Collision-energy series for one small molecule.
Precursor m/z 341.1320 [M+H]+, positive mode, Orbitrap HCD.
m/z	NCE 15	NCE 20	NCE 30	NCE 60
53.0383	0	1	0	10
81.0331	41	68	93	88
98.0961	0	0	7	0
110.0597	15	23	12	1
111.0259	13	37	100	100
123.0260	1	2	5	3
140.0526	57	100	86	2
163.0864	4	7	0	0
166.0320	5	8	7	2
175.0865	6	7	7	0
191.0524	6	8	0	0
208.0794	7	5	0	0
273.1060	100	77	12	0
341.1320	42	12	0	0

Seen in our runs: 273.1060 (C15H17N2OS+) tops the low-energy scan, 111.0259 (C6H7S+) tops the high-energy scan.
{"fragments": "273.1060 C15H17N2OS+, 140.0526 C7H10NS+, 111.0259 C6H7S+, 110.0597 C6H8NO+, 81.0331 C5H5O+", "formula": "C19H20N2O2S", "smiles": "Cc1ccccc1NC(=O)N(CCc1cccs1)Cc1ccco1"}
